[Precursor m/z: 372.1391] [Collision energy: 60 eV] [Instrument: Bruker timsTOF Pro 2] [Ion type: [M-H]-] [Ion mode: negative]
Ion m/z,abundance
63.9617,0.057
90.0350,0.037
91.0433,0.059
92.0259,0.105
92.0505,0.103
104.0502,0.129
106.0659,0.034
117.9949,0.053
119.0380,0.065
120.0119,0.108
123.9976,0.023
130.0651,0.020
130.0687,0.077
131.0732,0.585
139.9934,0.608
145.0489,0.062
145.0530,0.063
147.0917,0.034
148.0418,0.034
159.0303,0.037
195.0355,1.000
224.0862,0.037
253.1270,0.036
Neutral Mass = 373.1460
Fragments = 195.0355 C9H9NO2S-; 120.0119 C3H6NO2S-; 104.0502 C7H6N-
Formula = C19H23N3O3S
Rdbe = 10
Smiles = C=CCNS(=O)(=O)c1ccc(C(=O)N2CCn3cccc3C2CC)cc1
